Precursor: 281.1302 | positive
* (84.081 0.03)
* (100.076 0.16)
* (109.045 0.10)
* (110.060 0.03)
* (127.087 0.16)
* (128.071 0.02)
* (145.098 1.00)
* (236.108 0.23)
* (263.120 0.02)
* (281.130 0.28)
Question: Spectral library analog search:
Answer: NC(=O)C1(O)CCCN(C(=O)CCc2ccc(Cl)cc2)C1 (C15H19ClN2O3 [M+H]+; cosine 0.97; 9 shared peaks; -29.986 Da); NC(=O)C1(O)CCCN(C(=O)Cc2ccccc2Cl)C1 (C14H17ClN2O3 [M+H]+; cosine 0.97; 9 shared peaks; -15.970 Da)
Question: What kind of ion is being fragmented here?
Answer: [M+H]+
Question: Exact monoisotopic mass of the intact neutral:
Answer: 280.1223
Question: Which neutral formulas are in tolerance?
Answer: C11H18F2N2O4 (-1.9 ppm), C14H17FN2O3 (+2.2 ppm), C13H22ClFO3 (-4.4 ppm), C9H18ClFN6O (+5.2 ppm), C14H20ClF3 (+8.4 ppm); 25 CHNOPSFCl formulas within 10 ppm
Question: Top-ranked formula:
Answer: C14H17FN2O3
Question: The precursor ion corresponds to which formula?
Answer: C14H18FN2O3+
Question: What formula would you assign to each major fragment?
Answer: 236.108 C13H15FNO2+; 145.098 C6H13N2O2+; 127.087 C6H11N2O+; 109.045 C7H6F+; 100.076 C5H10NO+
Question: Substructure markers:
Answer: 109.045 = fluorobenzyl; 84.081 = tetrahydropyridinium (piperidine type)
Question: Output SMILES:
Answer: NC(=O)C1(O)CCCN(C(=O)Cc2cccc(F)c2)C1
Question: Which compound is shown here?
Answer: 1-[2-(3-fluorophenyl)acetyl]-3-hydroxypiperidine-3-carboxamide
Question: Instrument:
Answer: Bruker timsTOF Pro 2
Question: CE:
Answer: 20 eV
Question: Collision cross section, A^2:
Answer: 159.7
